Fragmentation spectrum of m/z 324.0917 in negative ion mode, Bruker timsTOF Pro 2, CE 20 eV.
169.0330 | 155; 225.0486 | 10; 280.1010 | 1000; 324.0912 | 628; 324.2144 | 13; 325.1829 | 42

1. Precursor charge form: [M-H]-
2. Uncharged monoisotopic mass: 325.0984
3. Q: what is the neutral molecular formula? C15H19NO5S
4. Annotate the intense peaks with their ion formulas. 280.1010 C14H18NO3S-, 169.0330 C8H9O2S-
5. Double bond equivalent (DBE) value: 7
6. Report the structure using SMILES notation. CCS(=O)(=O)c1ccc(C(=O)N2CCCC(C(=O)O)C2)cc1
